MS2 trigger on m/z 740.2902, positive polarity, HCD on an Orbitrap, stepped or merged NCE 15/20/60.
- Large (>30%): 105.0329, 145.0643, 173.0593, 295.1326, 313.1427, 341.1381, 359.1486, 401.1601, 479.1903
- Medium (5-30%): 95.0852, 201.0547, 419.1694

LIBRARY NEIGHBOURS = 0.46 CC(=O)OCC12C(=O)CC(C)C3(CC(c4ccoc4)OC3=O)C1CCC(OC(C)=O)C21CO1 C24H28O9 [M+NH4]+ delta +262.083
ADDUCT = [M+NH4]+
FORMULA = C38H42O14
FRAGMENTS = 479.1903 C24H31O10+, 105.0329 C7H5O+
DIAGNOSTIC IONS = 105.0329 = benzoyl
CLASS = Carboxylic acids and derivatives
NP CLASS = Terpenoids > Diterpenoids
SMILES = C(C)(=O)OC12C(=O)C(C)C3OC3C(C)(C)C(=O)C(O)C(OC(=O)c3ccccc3)C(=C)C(OC(=O)c3ccccc3)C1C(OC(C)=O)C(C)(O)C2O
NAME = Kansuinine B
MAIN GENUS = Euphorbia
